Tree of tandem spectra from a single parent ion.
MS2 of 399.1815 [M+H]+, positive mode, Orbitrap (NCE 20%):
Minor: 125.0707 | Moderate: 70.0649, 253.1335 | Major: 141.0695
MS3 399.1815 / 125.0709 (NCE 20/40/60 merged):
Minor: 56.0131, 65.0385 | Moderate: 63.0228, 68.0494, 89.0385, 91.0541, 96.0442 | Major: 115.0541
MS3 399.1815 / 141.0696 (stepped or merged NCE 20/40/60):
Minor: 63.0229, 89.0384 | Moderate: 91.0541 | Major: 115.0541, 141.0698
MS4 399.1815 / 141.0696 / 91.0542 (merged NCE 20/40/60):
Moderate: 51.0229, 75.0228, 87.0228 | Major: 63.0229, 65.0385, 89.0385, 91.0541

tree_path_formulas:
C24H23N4O2+, minus C18H14N2O gives C6H9N2O+
C24H23N4O2+, minus C13H14N4O2 gives C11H9+, minus C4H2 gives C7H7+
FORMULA: C24H22N4O2
SMILES: O=C(NCc1cccc2ccccc12)N1CCC(Oc2cnc3ccccc3n2)C1
NAME: N-[(naphthalen-1-yl)methyl]-3-(quinoxalin-2-yloxy)pyrrolidine-1-carboxamide
